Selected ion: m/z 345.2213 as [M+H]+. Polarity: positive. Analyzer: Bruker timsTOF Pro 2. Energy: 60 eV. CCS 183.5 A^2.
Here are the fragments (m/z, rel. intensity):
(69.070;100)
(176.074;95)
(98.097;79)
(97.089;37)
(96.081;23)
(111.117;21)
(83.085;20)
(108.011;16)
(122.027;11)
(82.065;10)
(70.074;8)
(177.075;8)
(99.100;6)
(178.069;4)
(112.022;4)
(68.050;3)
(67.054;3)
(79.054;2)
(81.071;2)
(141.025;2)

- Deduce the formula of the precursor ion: C17H33N2O3S+
- What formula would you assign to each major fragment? 176.074 C7H14NO2S+, 98.097 C6H12N+, 97.089 C6H11N+, 96.081 C6H10N+, 69.070 C5H9+
- Formula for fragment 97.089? C6H11N+
- Candidate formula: C17H32N2O3S
- Annotated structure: CC1(C)CCCCC1CC(=O)NCC1CCN(S(C)(=O)=O)CC1
